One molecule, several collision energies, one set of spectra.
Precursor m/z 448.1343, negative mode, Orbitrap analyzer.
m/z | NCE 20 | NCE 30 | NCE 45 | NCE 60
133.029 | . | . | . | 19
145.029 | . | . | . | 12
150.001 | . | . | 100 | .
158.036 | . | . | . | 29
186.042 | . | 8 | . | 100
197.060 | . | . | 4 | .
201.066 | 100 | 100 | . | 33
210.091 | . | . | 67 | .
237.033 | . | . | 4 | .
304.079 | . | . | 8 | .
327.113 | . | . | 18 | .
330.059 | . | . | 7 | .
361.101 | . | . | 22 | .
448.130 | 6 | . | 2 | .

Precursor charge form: [M-H]-
Assign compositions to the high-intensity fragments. 361.101 C21H17N2O2S-
What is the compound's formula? C24H23N3O4S
Translate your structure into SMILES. CNC(=O)c1c(NC(=O)c2ccc(-c3ccccc3)cc2)sc2c1CCN(C(=O)OC)C2
